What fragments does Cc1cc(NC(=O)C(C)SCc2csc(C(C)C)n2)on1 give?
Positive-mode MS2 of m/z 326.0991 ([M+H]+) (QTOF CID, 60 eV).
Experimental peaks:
  70.0657|81
  70.9953|999 (C3H3S+)
  82.0292|35 (C4H4NO+)
  98.0059|41 (C4H4NS+)
  126.0379|27 (C6H8NS+)
  140.0534|576 (C7H10NS+)
  142.0494|31
CCS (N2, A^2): 171.5
